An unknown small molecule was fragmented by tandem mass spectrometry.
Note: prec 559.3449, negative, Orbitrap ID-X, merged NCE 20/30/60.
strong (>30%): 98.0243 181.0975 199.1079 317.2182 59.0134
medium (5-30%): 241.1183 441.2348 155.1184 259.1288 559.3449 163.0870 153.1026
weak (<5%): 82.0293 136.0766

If [M-H]- is correct, the neutral compound is 559.3449 + 1.0073 = 560.3522 Da.
The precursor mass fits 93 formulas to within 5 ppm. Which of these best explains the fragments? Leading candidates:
C19H49N10O7P -0.3 ppm, 99%
C26H49FN6O4S +0.3 ppm, 100%
C27H53N4O4PS -0.6 ppm, 100%
C25H48N6O8 -2.1 ppm, 100%
Candidate C25H48N6O8 preferred (-2.1 ppm, RDBE 5); candidates such as C26H49FN6O4S achieve the same coverage only with more heteroatom kinds.
Product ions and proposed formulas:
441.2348 C20H33N4O7-, loss of C5H14N2O
317.2182 C14H29N4O4-, loss of C11H18N2O4
241.1183 C11H17N2O4-, loss of C14H30N4O4
199.1079 C9H15N2O3-, loss of C16H32N4O5
181.0975 C9H13N2O2-, loss of C16H34N4O6
98.0243 C4H4NO2-, loss of C21H43N5O6
59.0134 C2H3O2-, loss of C23H44N6O6
Cleavage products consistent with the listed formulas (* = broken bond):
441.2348 *C(=O)CCC(=O)NCCCCCN(O)C(=O)CCC(=O)NCCCCCN(O)C(C)=O
317.2182 *N(O)CCCCCNC(=O)CCC(=O)N(O)CCCCCN
241.1183 *C(=O)CCC(=O)NCCCCCN(O)C(C)=O
The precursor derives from deferoxamine (C25H48N6O8), SMILES CC(=O)N(O)CCCCCNC(=O)CCC(=O)N(O)CCCCCNC(=O)CCC(=O)N(O)CCCCCN.
Biosynthetic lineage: Fatty acids; Fatty amides; N-acyl amines
